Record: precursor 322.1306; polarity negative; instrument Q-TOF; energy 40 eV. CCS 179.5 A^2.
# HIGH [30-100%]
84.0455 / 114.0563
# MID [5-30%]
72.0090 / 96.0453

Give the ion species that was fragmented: [M-H]-. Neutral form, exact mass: 323.1369. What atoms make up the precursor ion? C16H20NO6-. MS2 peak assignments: 114.0563 C5H8NO2-, 84.0455 C4H6NO-, 72.0090 C2H2NO2-. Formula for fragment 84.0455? C4H6NO-. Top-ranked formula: C16H21NO6. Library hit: 3-(3,4-dimethoxyphenyl)-3-[(oxolan-2-yl)formamido]propanoic acid. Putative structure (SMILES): COc1ccc(C(CC(=O)O)NC(=O)C2CCCO2)cc1OC.
